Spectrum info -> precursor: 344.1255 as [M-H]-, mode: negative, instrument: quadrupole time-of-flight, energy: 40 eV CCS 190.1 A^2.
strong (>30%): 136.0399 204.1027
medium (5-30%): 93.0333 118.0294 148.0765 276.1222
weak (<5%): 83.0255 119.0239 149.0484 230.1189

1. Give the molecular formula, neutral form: C17H19N3O5
2. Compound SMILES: Cc1nc(COc2ccccc2C(=O)N2CCC(C)(C(=O)O)C2)no1
